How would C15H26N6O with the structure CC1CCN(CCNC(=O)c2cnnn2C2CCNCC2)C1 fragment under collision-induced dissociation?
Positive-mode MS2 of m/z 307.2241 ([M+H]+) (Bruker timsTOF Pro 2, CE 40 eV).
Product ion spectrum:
5–30 %: 82.066 [C5H8N+] 86.097 [C5H12N+] 94.066 [C6H8N+] 96.020 [C3H2N3O+] 106.065 110.097 [C7H12N+] 111.055 [C5H7N2O+] 123.092 [C7H11N2+] 151.087 224.151 [C10H18N5O+]
> 30 %: 84.081 [C5H10N+] 98.097 [C6H12N+] 99.056 [C4H7N2O+] 112.113 [C7H14N+] 139.062 [C5H7N4O+] 155.118 [C8H15N2O+]
Collision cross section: 177.5
